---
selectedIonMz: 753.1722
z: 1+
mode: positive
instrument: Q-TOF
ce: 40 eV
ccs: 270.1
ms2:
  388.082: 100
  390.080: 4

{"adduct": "[2M+Na]+", "formula": "C15H18F3NO4S"}
